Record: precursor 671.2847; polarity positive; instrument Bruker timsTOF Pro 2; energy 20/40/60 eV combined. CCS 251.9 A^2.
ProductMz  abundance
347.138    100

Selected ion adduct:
[2M+Na]+
Give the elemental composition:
C19H20N2O3
Groups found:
amide; lactam; methoxy; benzene ring
Molecular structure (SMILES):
COc1ccccc1CNC(=O)c1ccccc1N1CCCC1=O
